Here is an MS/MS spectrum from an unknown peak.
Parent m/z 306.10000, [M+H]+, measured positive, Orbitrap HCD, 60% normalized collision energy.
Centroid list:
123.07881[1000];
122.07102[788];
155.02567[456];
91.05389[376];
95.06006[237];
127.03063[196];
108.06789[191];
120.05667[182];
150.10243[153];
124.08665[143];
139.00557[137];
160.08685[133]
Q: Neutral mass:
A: 305.0931
Q: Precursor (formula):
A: C15H17ClN3O2+
Q: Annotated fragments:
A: 155.02567 C8H8ClO+; 123.07881 C6H9N3+; 122.07102 C6H8N3+
Q: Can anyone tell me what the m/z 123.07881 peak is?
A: C6H9N3+
Q: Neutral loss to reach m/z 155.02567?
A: C7H9N3O
Q: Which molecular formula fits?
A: C15H16ClN3O2
Q: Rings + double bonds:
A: 9
Q: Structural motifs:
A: amide; benzene ring; pyrimidine; aryl chloride
Q: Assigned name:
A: 2-(3-chlorophenoxy)-N-[(6-methylpyrimidin-4-yl)methyl]propanamide
Q: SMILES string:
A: Cc1cc(CNC(=O)C(C)Oc2cccc(Cl)c2)ncn1
